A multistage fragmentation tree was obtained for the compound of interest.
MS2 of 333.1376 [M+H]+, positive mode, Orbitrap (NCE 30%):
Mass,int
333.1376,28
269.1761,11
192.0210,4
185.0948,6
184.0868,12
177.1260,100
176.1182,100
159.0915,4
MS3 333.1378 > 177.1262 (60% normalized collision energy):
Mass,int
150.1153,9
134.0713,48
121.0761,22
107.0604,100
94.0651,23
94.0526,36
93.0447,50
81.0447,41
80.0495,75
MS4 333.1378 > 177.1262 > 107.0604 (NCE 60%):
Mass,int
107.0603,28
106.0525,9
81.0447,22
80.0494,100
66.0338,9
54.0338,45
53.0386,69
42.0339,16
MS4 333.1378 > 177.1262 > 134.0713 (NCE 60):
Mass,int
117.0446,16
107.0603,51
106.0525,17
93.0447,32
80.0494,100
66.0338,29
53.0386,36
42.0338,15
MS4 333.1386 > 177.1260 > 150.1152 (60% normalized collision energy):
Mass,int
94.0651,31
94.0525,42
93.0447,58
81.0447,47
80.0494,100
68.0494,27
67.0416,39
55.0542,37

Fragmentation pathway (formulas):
C16H21N4O2S+ -(C6H6NO2S)-> C10H15N3+ -(C4H8N)-> C6H7N2+
C16H21N4O2S+ -(C6H6NO2S)-> C10H15N3+ -(C3H7)-> C7H8N3+
C16H21N4O2S+ -(C6H6NO2S)-> C10H15N3+ -(CHN)-> C9H14N2+
1. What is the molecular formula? C16H20N4O2S
2. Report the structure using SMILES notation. Cc1ccc(S(=O)(=O)Nc2ccc(N3CCCCC3)nc2)cn1
